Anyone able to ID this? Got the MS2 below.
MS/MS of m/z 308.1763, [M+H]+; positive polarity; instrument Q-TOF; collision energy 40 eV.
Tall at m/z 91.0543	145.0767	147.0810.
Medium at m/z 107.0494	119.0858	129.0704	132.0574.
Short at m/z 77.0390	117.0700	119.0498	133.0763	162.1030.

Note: [M+H]+ assumed; M = 308.1763 - 1.0073 = 307.1690 Da.
Considering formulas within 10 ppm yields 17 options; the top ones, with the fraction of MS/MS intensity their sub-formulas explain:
C19H21N3O +1.8 ppm, 100%
C16H22FN3O2 -1.9 ppm, 100%
C17H26NO2P -3.6 ppm, 71%
C16H25N3OS -9.1 ppm, 100%
Candidate C19H21N3O preferred (+1.8 ppm, RDBE 11); candidates such as C16H22FN3O2 achieve the same coverage only with more heteroatom kinds.
Going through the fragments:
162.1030 C9H12N3+, loss of C10H10O
147.0810 C10H11O+, loss of C9H11N3
145.0767 C9H9N2+, loss of C10H13NO
129.0704 C10H9+, loss of C9H13N3O
119.0858 C9H11+, loss of C10H11N3O
107.0494 C7H7O+, loss of C12H15N3
91.0543 C7H7+, loss of C12H15N3O; benzyl/tropylium
What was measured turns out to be Cn1c(CNC2CCCOc3ccccc32)nc2ccccc21, i.e. C19H21N3O.
